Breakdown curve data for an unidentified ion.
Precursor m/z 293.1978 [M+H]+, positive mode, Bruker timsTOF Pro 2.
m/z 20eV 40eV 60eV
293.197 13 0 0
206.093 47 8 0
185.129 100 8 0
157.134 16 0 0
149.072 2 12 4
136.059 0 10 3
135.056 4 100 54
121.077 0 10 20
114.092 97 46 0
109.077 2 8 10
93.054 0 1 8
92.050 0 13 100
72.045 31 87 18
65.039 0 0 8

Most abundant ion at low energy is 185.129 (C9H17N2O2+); at high energy it is 92.050 (C6H6N+).
{"fragments": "206.093 C10H12N3O2+; 185.129 C9H17N2O2+; 157.134 C8H17N2O+; 149.072 C8H9N2O+; 135.056 C7H7N2O+; 121.077 C7H9N2+; 114.092 C6H12NO+; 92.050 C6H6N+", "formula": "C15H24N4O2", "smiles": "O=C(CN(C)C(=O)N(CC)C(C)C)Nc1cccc(C)n1"}
